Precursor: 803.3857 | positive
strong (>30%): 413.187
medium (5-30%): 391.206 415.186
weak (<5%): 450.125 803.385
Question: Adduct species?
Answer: [2M+Na]+
Question: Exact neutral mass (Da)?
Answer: 390.1977
Question: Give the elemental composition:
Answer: C21H30N2O3S
Question: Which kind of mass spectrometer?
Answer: Bruker timsTOF Pro 2
Question: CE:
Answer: stepped 20/40/60 eV
Question: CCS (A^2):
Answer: 286.7
